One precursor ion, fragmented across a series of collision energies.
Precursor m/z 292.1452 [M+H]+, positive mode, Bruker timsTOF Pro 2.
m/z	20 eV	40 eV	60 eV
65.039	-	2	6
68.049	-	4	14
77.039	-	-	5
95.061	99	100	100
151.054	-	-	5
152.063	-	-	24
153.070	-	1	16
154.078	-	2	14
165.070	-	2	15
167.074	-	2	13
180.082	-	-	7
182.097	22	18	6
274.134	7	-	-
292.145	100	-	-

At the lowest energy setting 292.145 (C18H18N3O+) is the base peak; at the highest, 95.061 (C5H7N2+) is.
FORMULA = C18H17N3O
SMILES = Cc1cnn(CC(=O)Nc2ccc(-c3ccccc3)cc2)c1
